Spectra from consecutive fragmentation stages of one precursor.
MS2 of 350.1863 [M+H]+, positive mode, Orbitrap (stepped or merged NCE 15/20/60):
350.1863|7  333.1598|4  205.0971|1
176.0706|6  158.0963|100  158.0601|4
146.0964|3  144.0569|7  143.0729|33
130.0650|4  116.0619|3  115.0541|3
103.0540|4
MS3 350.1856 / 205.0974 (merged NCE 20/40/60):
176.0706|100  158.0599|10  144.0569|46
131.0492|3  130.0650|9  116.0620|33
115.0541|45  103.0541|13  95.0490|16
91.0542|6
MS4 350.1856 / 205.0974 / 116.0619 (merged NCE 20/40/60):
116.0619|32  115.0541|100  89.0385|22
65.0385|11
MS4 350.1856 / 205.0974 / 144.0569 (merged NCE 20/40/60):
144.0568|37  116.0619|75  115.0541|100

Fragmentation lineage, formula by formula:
C21H24N3O2+, minus C10H11N gives C11H13N2O2+, minus C2H5N2O2 gives C9H8+
C21H24N3O2+, minus C10H11N gives C11H13N2O2+, minus CH5N2O gives C10H8O+
1. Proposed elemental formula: C21H23N3O2
2. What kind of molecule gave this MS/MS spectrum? Tryptamines and derivatives
3. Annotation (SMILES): Cc1[nH]c2ccccc2c1CCNCc1ccc(C=CC(=O)NO)cc1
4. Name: Panobinostat
